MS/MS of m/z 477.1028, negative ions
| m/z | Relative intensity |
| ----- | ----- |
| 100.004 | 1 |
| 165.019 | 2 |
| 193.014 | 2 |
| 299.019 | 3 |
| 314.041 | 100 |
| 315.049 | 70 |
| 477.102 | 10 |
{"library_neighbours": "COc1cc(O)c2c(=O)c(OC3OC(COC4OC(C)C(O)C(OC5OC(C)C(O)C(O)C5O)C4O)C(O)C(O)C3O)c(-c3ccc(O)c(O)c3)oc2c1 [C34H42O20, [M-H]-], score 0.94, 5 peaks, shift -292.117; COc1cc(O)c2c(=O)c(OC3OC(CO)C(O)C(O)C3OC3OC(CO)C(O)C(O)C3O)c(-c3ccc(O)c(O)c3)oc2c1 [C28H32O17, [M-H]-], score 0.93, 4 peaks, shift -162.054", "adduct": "[M-H]-", "formula": "C22H22O12", "class": "Flavonoid glycosides", "name": "Rhamnetin 3-O-", "smiles": "COc1cc(O)c2c(=O)c(OC3OC(CO)C(O)C(O)C3O)c(-c3ccc(O)c(O)c3)oc2c1", "reported_from": "Oxytropis strobilacea, Oxytropis racemosa", "instrument": "Orbitrap ID-X", "collision_energy": "NCE 30%"}
